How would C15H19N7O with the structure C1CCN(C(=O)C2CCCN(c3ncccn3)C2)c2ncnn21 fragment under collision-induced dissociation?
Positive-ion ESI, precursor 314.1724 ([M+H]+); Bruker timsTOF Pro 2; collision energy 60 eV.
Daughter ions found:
79.029 22
96.056 9
97.040 23
97.051 15
106.040 8
108.056 49
120.056 9
122.072 11
125.082 29
134.072 100
162.103 38
172.087 7
CCS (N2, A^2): 168.2
